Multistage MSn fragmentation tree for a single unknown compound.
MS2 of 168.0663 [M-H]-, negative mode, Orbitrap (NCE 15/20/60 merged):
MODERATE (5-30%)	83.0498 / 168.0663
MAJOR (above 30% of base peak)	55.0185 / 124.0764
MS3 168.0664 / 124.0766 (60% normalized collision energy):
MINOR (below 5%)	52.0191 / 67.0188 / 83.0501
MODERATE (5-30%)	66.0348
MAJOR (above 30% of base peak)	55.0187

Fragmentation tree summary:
C8H10NO3-, minus CO2 gives C7H10NO-
Write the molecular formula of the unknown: C8H11NO3
In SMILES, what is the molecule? Cc1nc(C(C)C)oc1C(=O)O
Name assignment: 4-methyl-2-(propan-2-yl)-1,3-oxazole-5-carboxylic acid
